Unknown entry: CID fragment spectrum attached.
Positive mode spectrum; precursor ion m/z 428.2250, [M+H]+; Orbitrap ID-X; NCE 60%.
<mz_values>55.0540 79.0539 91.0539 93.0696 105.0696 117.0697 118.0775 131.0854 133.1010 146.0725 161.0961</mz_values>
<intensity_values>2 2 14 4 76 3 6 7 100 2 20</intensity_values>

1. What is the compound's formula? C25H33NO3S
2. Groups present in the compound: amide; benzene ring
3. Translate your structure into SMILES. CC(C)c1ccc(CN(C(=O)c2ccc(C(C)(C)C)cc2)C2CCS(=O)(=O)C2)cc1
4. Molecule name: 4-tert-butyl-N-(1,1-dioxidotetrahydrothiophen-3-yl)-N-[4-(propan-2-yl)benzyl]benzamide
